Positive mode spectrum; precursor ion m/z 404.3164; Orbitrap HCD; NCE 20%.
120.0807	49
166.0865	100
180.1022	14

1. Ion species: [M+H]+
2. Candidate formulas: C25H41NO3 (+1.2 ppm), C23H43F2NS (+1.7 ppm), C19H42N5O2P (+3.7 ppm), C23H38FN5 (-5.0 ppm); 7 CHNOPSFCl formulas within 5 ppm
3. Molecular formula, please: C25H41NO3
4. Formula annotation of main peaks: 180.1022 C10H14NO2+; 166.0865 C9H12NO2+; 120.0807 C8H10N+
5. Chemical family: Organic acids and derivatives > Carboxylic acids and derivatives > Amino acids, peptides, and analogues
6. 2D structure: C(CCCCCCC(C)C)CCCCCC(=O)NC(Cc1ccccc1)C(=O)O
7. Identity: 2-(14-methylpentadecanoylamino)-3-phenylpropanoic acid
